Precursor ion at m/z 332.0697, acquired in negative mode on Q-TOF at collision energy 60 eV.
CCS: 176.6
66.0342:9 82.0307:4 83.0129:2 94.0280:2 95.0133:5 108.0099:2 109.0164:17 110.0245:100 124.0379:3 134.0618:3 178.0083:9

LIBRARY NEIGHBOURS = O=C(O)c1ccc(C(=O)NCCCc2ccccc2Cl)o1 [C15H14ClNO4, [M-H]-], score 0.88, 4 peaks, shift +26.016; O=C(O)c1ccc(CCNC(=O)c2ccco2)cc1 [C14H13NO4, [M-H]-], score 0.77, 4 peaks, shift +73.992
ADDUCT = [M-H]-
NEUTRAL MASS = 333.0768
FORMULA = C17H16ClNO4
FRAGMENTS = 110.0245 C5H4NO2-, 109.0164 C5H3NO2-, 95.0133 C5H3O2-, 82.0307 C4H4NO-, 66.0342 C4H4N-
SMILES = O=C(O)c1ccc(C(=O)N2CCCC2Cc2ccccc2Cl)o1
